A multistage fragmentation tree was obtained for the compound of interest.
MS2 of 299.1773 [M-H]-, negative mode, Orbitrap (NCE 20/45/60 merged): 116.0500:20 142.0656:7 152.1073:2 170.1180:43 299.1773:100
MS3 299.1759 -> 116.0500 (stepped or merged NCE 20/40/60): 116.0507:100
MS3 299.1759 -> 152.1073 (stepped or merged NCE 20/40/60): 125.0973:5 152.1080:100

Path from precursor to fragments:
C18H23N2O2- -(C10H17NO2)-> C8H6N-
C18H23N2O2- -(C9H9NO)-> C9H14NO-
FORMULA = C18H24N2O2
NAME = N-(cyclohexylmethyl)tryptophan
SMILES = O=C(O)C(Cc1c[nH]c2ccccc12)NCC1CCCCC1
